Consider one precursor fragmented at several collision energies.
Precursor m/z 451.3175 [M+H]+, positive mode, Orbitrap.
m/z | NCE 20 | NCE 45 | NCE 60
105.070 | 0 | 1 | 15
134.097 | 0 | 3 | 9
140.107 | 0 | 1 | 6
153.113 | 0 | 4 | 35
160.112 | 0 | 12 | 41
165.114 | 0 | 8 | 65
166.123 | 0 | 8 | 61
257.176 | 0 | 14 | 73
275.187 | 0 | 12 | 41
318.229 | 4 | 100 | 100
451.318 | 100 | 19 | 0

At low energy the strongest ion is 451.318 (C26H39N6O+), but at high energy 318.229 (C17H28N5O+) outgrows it.
- Determine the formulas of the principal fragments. 318.229 C17H28N5O+, 275.187 C15H23N4O+, 257.176 C15H21N4+, 166.123 C10H16NO+, 165.114 C8H13N4+, 160.112 C11H14N+, 153.113 C7H13N4+, 105.070 C8H9+
- Chemical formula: C26H38N6O
- Candidate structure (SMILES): C(CN1CCc2ccccc2C1)NC(=O)CCC1CCN(c2cc(NCCC)ncn2)CC1
- State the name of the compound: 3-{1-[6-(PROPYLAMINO)PYRIMIDIN-4-YL]PIPERIDIN-4-YL}-N-[2-(1,2,3,4-TETRAHYDROISOQUINOLIN-2-YL)ETHYL]PROPANAMIDE
